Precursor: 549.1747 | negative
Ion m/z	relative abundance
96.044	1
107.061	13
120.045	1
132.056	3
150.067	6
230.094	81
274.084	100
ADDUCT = [2M-H]-
NEUTRAL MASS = 275.0906
FORMULA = C13H13N3O4
PRECURSOR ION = C26H25N6O8-
GROUPS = carboxylic acid; amide; furan; pyrazole
SMILES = O=C(NCc1ccc(C(=O)O)o1)c1cc(C2CC2)[nH]n1
INSTRUMENT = Bruker timsTOF Pro 2
COLLISION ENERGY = 20/40/60 eV combined
CCS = 230.4
